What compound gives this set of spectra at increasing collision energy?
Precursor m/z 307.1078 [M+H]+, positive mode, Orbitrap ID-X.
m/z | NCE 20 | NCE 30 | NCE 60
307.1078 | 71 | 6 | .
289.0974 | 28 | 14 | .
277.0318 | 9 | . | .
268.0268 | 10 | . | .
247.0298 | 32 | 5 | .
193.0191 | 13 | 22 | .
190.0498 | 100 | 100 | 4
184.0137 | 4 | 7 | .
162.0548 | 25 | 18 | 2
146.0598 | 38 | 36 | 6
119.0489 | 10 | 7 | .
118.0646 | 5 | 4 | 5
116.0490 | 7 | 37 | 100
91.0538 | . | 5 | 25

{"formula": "C18H14N2O3", "smiles": "CC(=O)c1cccc(NC(=O)c2ncc(-c3ccccc3)o2)c1"}
